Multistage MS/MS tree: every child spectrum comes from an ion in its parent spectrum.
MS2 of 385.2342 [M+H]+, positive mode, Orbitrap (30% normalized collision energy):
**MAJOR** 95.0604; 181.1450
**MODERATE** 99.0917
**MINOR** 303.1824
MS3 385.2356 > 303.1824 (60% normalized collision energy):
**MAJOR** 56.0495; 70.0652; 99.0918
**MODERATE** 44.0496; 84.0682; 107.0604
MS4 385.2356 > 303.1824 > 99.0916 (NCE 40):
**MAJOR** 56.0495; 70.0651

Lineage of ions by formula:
C20H29N6O2+ -(C4H6N2)-> C16H23N4O2+ -(C11H12N2O2)-> C5H11N2+
Molecular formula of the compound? C20H28N6O2
Elucidated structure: CC(C)C(=O)Nc1ccc(NC(=O)N2CCN(Cc3nccn3C)CC2)cc1
